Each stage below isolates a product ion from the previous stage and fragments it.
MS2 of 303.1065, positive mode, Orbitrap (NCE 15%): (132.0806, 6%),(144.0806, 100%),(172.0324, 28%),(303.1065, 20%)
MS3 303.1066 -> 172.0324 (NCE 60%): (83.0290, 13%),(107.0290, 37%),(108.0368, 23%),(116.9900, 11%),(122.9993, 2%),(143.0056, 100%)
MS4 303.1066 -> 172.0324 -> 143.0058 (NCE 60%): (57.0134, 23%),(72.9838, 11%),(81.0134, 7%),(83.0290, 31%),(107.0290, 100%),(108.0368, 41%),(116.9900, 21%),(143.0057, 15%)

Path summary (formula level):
C17H17ClFN2+ -(C9H9N)-> C8H8ClFN+ -(CH3N)-> C7H5ClF+
Which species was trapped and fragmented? [M+H]+. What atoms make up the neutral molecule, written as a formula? C17H16ClFN2. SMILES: Fc1cccc(Cl)c1CNCCc1c[nH]c2ccccc12.
